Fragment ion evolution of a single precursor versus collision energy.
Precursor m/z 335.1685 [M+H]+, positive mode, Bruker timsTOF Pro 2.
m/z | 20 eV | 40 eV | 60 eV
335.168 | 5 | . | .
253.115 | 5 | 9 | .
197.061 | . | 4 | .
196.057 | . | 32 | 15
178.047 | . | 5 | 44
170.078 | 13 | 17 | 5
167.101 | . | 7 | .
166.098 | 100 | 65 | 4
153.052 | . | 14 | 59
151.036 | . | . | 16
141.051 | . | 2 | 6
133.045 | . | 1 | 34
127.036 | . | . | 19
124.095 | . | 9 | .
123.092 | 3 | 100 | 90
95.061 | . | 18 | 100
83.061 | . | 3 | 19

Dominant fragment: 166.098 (C8H12N3O+) at low energy, 95.061 (C5H7N2+) at high energy.
Question: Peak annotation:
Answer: 196.057 C10H8F2NO+, 178.047 C10H6F2N+, 170.078 C9H10F2N+, 166.098 C8H12N3O+, 153.052 C9H7F2+, 151.036 C9H5F2+, 133.045 C9H6F+, 127.036 C7H5F2+
Question: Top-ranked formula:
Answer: C17H20F2N4O
Question: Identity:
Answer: 5,7-difluoro-N-[3-(4-methyl-1H-pyrazol-1-yl)propyl]-1,2,3,4-tetrahydroisoquinoline-2-carboxamide
Question: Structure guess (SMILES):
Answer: O=C(NCCCn1cc(C)cn1)N1CCc2c(F)cc(F)cc2C1
